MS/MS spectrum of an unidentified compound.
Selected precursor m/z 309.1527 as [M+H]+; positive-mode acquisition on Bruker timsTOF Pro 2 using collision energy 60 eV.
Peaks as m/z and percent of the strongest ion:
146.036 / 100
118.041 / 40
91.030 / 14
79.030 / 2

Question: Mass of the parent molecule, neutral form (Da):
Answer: 308.1449
Question: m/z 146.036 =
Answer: C7H4N3O+
Question: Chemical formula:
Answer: C15H18F2N4O
Question: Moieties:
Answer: amide, pyrazole, pyrimidine
Question: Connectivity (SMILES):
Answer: CC(NC(=O)c1cnn2cccnc12)C1CCC(F)(F)CC1
